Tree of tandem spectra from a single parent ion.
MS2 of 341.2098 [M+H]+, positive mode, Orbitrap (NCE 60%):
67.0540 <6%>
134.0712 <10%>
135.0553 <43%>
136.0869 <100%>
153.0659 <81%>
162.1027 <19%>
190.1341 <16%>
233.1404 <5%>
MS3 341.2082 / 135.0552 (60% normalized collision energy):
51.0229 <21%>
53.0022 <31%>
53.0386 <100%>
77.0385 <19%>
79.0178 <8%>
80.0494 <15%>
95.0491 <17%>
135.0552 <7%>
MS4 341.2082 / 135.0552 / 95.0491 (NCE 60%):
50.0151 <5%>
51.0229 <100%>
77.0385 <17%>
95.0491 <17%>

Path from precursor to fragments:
C18H25N6O+, minus C11H18N4 gives C7H7N2O+, minus CN2 gives C6H7O+
- What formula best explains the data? C18H24N6O
- Molecular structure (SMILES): CCc1cc(N2CCC(NC(=O)c3cc4n(n3)CCC4)CC2)ncn1
